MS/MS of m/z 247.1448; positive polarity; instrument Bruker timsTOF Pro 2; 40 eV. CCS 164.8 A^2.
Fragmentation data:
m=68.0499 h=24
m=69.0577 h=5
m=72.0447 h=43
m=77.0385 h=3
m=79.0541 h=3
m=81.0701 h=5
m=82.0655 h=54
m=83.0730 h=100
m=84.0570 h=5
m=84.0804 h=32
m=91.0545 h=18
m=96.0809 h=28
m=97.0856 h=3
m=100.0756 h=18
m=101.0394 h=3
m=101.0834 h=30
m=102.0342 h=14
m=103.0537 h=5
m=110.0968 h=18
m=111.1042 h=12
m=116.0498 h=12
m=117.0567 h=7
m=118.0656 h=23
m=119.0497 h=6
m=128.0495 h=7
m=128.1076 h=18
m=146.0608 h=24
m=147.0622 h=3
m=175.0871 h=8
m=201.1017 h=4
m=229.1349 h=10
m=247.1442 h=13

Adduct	[M+H]+
Formula	C14H18N2O2
Name	3-[2-(4-hydroxypiperidin-1-yl)ethoxy]benzonitrile
Smiles	N#Cc1cccc(OCCN2CCC(O)CC2)c1
